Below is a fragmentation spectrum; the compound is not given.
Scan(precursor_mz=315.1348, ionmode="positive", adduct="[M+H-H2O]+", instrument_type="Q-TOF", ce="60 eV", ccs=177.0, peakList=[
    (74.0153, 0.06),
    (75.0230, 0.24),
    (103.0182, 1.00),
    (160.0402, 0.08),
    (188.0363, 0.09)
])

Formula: C17H20N2O5
Smiles: CCC(CC)(CNC(=O)c1ccc2c(c1)C(=O)N(C)C2=O)C(=O)O
